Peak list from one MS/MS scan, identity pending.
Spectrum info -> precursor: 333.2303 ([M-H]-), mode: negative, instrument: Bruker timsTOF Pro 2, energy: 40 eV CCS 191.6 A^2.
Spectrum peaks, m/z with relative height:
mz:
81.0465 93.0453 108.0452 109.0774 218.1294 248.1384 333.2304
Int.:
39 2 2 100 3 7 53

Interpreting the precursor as [M-H]- gives M = 333.2303 + 1.0073, i.e. 334.2376 Da.
Formula: C18H30N4O2, +2.1 ppm, RDBE 6 (one of 13 candidates at 10 ppm).
Annotated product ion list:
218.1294 C12H16N3O-, loss of C6H13NO
109.0774 C6H9N2-, loss of C12H20N2O2
81.0465 C4H5N2-, loss of C14H24N2O2
Explained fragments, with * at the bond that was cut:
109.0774 *c1cc(CCC)n[nH]1
81.0465 *Cc1cc(*)[nH]n1
Hence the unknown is CCCc1cc(C(=O)NCC2(N3CCCCC3)CCOCC2)[nH]n1, corresponding to C18H30N4O2.
